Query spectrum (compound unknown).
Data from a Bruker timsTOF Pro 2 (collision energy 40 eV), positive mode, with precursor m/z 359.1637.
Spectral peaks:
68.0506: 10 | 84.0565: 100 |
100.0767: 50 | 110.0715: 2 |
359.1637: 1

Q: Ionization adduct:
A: [M+H]+
Q: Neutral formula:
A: C17H19FN6O2
Q: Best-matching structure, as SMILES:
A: COC1CC(c2nncn2C)N(C(=O)NCc2ccc(C#N)c(F)c2)C1
